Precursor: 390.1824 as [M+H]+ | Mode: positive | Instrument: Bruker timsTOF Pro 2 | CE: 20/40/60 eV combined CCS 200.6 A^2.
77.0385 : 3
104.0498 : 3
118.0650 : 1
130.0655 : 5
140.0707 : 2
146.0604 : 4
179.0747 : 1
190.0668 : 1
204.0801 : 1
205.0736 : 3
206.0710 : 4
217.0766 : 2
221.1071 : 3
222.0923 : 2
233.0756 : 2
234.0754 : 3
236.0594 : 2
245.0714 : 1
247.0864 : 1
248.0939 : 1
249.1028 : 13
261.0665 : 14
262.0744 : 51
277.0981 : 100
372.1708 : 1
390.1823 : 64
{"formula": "C23H23N3O3", "fragments": "277.0981 C17H13N2O2+; 262.0744 C16H10N2O2+; 261.0665 C16H9N2O2+; 249.1028 C16H13N2O+; 206.0710 C13H8N3+", "diagnostic_ions": "77.0385 = phenyl", "rdbe": "14", "smiles": "C1CC1C1(O)CN(C(=O)c2cn(-c3ccccc3)nc2-c2ccccc2OC)C1"}
